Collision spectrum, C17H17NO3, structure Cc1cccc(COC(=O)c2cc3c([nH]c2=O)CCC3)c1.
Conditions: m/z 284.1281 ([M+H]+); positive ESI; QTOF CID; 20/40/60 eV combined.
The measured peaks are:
m/z  Int.  annotation
77.0390  12  C6H5+
79.0544  10  C6H7+
103.0544  8  C8H7+
105.0703  100  C8H9+
266.1182  98  C17H16NO2+
284.1290  4  C17H18NO3+
CCS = 164.6
